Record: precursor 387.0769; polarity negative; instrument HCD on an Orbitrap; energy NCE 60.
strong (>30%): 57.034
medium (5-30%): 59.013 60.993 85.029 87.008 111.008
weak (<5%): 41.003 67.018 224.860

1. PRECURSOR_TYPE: [M-H]-
2. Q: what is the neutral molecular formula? C18H22Cl2O5
3. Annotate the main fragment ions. 111.008 C5H3O3-; 87.008 C3H3O3-; 85.029 C4H5O2-; 59.013 C2H3O2-; 57.034 C3H5O-
4. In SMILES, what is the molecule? O=C1OC(CCCCCCc2ccc(Cl)cc2Cl)CC1(O)CC(=O)O
